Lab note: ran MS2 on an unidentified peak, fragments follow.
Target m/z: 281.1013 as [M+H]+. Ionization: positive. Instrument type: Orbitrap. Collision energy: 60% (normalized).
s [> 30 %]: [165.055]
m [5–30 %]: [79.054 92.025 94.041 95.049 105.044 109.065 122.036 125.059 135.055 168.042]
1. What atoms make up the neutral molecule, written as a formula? C14H16O6
2. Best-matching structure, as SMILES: CCOC(=O)C(=O)CC(=O)c1cc(OC)ccc1OC
